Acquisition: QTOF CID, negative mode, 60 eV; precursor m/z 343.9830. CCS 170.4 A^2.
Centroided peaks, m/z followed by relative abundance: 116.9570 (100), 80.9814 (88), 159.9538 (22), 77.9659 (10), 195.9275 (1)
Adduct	[M-H]-
Formula	C13H12ClNO4S2
Smiles	O=C(O)C(Cc1ccccc1)NS(=O)(=O)c1ccc(Cl)s1
Name	(2R)-2-(5-chlorothiophene-2-sulfonamido)-3-phenylpropanoic acid
